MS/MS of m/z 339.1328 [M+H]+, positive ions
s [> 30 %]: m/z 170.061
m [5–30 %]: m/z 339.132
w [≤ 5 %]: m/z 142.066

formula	C17H17F3N2O2
smiles	O=C(Cc1cccc2cccnc12)N1CCC(O)(C(F)(F)F)CC1
instrument	Bruker timsTOF Pro 2
collision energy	20 eV
ccs	172.8
